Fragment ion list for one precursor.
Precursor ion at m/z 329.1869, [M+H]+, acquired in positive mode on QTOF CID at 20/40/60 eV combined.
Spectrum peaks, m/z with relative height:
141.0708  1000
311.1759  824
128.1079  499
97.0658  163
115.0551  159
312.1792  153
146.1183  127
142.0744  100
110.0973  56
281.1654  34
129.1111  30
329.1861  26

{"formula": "C19H24N2O3", "smiles": "CN(CC1(O)CCOCC1)C(=O)NCc1ccc2ccccc2c1"}
